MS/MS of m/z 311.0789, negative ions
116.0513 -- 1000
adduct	[M-H]-
candidate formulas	C8H17F4N2O4P (-0.1 ppm), C15H12N4O4 (+1.0 ppm), C13H20ClF2O2P (+1.4 ppm), C8H9F5N8 (-2.7 ppm), C15H13ClN6 (-9.1 ppm); 55 CHNOPSFCl formulas within 10 ppm
formula	C15H12N4O4
smiles	COC(=O)c1cc(C(=O)Nc2ccon2)n(-c2ccccc2)n1
name	methyl 5-[(1,2-oxazol-3-yl)carbamoyl]-1-phenyl-1H-pyrazole-3-carboxylate
instrument	Bruker timsTOF Pro 2
collision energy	40 eV
ccs	176.5
